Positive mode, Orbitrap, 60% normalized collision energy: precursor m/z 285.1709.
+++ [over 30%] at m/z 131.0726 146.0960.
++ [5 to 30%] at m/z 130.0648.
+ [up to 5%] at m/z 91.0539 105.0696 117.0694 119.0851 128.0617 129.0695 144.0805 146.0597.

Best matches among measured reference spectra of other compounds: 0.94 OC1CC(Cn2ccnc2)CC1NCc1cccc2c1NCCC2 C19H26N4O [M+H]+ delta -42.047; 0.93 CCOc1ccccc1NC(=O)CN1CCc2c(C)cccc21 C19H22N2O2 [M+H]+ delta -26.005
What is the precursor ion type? [M+H]+
What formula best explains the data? C16H20N4O
In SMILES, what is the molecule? Cc1ccc2c(c1)N(Cc1nnc3n1CCOCC3)CC2
